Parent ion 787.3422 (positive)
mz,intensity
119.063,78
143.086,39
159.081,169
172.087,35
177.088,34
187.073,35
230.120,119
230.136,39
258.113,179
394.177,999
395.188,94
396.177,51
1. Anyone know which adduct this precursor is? [2M+H]+
2. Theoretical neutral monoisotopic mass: 393.1689
3. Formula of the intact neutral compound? C22H23N3O4
4. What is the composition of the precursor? C44H47N6O8+
5. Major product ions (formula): 230.120 C14H16NO2+, 159.081 C11H11O+, 143.086 C11H11+, 119.063 C7H7N2+
6. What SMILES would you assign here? O=[N+]([O-])c1ccccc1N1CCN(Cc2cc(=O)oc3cc(CC)ccc23)CC1
7. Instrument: Bruker timsTOF Pro 2
8. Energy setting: 60 eV
9. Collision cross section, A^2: 276.7
